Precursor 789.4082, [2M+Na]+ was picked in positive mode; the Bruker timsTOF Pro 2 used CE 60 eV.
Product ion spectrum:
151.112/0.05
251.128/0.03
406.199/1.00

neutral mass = 383.2097
formula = C23H29NO4
smiles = CC(OC(=O)C12CC3CC(CC(O)(C3)C1)C2)C(=O)N1CCCc2ccccc21
